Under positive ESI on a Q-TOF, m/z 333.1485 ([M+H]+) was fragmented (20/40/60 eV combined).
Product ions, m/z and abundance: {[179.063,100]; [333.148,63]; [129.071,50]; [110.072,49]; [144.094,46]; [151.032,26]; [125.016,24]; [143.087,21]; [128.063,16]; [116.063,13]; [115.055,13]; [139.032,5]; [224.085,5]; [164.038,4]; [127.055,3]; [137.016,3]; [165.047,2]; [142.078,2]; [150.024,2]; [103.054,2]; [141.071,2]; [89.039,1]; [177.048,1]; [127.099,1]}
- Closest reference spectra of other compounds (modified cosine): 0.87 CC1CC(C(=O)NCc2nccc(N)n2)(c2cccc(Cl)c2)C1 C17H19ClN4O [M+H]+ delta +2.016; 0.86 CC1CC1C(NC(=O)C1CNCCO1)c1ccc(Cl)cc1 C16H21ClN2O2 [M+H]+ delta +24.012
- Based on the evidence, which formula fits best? C17H21ClN4O
- Best-matching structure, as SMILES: Cc1nnc(C(C)NC(=O)C2(c3cccc(Cl)c3)CC(C)C2)[nH]1
